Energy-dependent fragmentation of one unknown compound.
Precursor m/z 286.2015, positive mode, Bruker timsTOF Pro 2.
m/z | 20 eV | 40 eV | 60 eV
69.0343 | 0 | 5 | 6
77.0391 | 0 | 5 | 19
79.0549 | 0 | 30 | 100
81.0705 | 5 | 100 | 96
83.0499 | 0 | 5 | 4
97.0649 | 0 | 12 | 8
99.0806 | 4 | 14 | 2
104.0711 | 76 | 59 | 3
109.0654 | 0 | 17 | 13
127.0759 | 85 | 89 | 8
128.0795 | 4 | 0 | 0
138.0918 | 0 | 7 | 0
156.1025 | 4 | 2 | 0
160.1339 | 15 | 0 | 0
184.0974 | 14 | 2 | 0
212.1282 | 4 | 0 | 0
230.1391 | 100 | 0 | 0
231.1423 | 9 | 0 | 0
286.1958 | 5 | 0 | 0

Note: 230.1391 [C11H20NO4+] is the top peak at low CE, replaced by 79.0549 [C6H7+] once the energy is high.
Which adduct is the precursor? [M+H]+
Formula: C15H27NO4
Predicted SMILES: CCOC(=O)CN(C(=O)C1CCOC(C)C1)C(C)(C)C
Compound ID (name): ethyl 2-[N-tert-butyl-1-(2-methyloxan-4-yl)formamido]acetate
